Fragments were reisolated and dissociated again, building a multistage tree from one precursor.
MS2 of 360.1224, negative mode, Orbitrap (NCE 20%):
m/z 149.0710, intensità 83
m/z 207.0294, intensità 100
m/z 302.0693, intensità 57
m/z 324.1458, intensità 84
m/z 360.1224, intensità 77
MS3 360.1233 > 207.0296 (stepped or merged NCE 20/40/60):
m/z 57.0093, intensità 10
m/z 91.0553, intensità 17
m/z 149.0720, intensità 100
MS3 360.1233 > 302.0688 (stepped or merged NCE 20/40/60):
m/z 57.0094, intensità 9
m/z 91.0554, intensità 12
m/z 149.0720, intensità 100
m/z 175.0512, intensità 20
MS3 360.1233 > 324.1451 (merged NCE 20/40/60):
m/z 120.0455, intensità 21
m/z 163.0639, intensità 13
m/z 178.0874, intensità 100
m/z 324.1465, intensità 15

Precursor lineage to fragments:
C17H19ClN5O2- -(ClH)-> C17H18N5O2-
Adduct	[M+Cl]-
Formula	C17H19N5O2
Smiles	COc1cccc(CNC(=O)CCNc2cnc3cnccn23)c1
Name	3-({IMIDAZO[1,2-A]PYRAZIN-3-YL}AMINO)-N-[(3-METHOXYPHENYL)METHYL]PROPANAMIDE
